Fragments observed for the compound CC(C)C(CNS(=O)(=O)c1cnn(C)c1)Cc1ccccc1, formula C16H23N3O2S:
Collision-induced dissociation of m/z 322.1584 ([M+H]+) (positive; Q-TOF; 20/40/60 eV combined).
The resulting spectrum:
peak_mz: 77.0393 79.0550 83.0612 91.0550 103.0550 105.0704 119.0861 145.0074 162.0338 322.1594
RA: 3 3 2 100 4 65 7 27 21 10
